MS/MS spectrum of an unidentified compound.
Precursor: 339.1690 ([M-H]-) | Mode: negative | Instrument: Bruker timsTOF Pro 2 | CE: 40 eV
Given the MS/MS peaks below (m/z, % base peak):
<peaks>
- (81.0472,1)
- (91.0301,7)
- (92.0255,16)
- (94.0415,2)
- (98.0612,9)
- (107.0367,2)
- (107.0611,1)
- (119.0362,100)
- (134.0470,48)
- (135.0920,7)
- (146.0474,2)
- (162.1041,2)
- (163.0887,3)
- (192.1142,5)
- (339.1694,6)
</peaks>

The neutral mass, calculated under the [M-H]- assumption, is 339.1690 + 1.0073 = 340.1763 Da.
Elemental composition C16H20N8O (+0.8 ppm, RDBE 11), picked from 41 formulas within 10 ppm.
Product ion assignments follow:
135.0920 C8H11N2-, loss of C8H8N6O
134.0470 C5H4N5-, loss of C11H15N3O
119.0362 C5H3N4-, loss of C11H16N4O
98.0612 C5H8NO-, loss of C11H11N7
91.0301 C5H3N2-, loss of C11H16N6O
Note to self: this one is CN1C(=O)CCC(CNc2ccc3nncn3n2)C1c1cnn(C)c1, C16H20N8O.
